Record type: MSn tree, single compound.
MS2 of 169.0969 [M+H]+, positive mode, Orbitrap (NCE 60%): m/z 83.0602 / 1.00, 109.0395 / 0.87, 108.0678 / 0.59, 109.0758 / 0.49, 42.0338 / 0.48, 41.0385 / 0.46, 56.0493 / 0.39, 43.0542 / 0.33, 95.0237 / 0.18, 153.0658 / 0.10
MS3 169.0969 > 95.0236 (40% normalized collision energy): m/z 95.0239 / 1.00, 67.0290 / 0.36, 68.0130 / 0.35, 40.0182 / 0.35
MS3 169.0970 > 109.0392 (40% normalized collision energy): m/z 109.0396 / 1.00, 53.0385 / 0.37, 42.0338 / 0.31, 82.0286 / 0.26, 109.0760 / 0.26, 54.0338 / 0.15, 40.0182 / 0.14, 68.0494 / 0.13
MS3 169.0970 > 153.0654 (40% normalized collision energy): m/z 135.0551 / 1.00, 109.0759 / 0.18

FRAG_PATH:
C8H13N2O2+ -(C4H10O)-> C4H3N2O+
C8H13N2O2+ -(C3H8O)-> C5H5N2O+
C8H13N2O2+ -(CH4)-> C7H9N2O2+
formula: C8H12N2O2
smiles: Cc1[nH]nc(C(C)C)c1C(=O)O
